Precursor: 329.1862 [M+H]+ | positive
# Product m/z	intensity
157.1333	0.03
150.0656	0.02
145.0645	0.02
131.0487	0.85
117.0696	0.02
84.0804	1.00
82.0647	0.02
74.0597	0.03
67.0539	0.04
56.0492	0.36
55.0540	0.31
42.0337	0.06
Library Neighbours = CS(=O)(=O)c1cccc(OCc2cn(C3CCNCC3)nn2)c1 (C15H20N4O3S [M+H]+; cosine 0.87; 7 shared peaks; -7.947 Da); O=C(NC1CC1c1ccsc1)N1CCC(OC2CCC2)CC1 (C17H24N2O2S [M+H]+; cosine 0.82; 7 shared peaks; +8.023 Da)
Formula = C19H24N2O3
Precursor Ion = C19H25N2O3+
Diagnostic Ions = 84.0804 = tetrahydropyridinium (piperidine type)
Groups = amide; benzene ring; piperidine; furan
Smiles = CC(=O)N(C)C1CCN(C(=O)CCc2cc3ccccc3o2)CC1
Instrument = Orbitrap ID-X
Collision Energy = NCE 60%
